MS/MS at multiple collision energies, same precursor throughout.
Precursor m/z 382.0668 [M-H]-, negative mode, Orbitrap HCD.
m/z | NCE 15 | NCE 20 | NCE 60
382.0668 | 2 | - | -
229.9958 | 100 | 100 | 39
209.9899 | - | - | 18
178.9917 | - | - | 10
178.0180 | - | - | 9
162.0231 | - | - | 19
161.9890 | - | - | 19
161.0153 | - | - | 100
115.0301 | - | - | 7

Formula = C16H15F2N3O4S
Class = Organoheterocyclic compounds > Benzimidazoles > Sulfinylbenzimidazoles
Name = pantoprazole
Smiles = COc1ccnc(C[S+]([O-])c2nc3ccc(OC(F)F)cc3[nH]2)c1OC
